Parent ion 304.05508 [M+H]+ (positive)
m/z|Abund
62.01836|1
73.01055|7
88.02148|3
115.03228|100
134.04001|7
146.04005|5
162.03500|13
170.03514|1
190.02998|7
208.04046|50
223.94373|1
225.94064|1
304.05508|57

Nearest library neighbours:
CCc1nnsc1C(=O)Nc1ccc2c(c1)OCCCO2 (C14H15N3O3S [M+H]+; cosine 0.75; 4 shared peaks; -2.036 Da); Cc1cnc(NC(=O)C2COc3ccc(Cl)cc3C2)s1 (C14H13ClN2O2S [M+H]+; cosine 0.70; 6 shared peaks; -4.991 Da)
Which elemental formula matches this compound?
C14H10FN3O2S
For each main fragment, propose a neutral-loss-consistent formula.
190.02998 C10H5FNO2+; 162.03500 C9H5FNO+; 146.04005 C9H5FN+; 134.04001 C8H5FN+; 115.03228 C4H7N2S+
What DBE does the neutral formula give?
11
Annotation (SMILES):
Cc1cnc(NC(=O)c2c[nH]c3c(F)cccc3c2=O)s1
Instrument:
Orbitrap ID-X
Collision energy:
stepped or merged NCE 20/30/60
